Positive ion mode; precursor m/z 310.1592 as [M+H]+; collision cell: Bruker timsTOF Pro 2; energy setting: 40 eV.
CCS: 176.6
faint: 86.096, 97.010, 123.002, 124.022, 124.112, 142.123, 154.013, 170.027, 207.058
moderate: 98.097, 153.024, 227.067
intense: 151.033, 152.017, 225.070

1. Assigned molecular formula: C15H23N3O2S
2. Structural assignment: O=C(NC(CO)CN1CCCCC1)c1csc(C2CC2)n1
